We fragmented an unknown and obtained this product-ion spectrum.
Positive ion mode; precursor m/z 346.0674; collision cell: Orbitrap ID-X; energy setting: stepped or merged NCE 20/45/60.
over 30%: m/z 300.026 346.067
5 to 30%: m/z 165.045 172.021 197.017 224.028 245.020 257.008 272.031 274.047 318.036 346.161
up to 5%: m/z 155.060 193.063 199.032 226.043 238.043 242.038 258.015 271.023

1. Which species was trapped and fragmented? [M+H]+
2. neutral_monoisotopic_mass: 345.0606
3. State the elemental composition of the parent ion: C16H16N3O2S2+
4. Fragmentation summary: 300.026 C14H10N3OS2+, 272.031 C13H10N3S2+, 224.028 C12H6N3S+
5. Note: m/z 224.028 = C12H6N3S+
6. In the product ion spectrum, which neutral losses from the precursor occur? C2H6O (ethanol) to 300.026
7. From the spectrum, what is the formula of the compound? C16H15N3O2S2
8. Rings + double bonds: 11
9. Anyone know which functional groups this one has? ester, thioether, benzene ring, thiophene, pyrimidine
10. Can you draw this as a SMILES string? CCOC(=O)c1sc2nc(SC)nc(-c3ccccc3)c2c1N
